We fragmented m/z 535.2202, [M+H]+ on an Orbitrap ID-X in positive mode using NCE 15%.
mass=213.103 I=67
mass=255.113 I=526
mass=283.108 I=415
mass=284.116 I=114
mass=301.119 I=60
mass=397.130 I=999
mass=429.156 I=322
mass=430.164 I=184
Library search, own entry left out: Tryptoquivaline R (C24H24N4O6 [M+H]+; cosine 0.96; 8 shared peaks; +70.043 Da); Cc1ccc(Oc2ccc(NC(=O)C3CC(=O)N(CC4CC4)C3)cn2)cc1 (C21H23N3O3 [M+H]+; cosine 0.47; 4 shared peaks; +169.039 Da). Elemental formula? C28H30N4O7. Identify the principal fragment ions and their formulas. 397.130 C23H17N4O3+; 283.108 C16H15N2O3+; 255.113 C15H15N2O2+. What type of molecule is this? Carboxylic acids and derivatives / Amino acids, peptides, and analogues. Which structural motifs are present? ester; lactam; methoxy; benzene ring; pyrimidine. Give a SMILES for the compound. COC(=O)C(CC1(OC(=O)C(C)C)c2ccccc2N2C(=O)C(C)(C)N(O)C21)n1cnc2ccccc2c1=O.
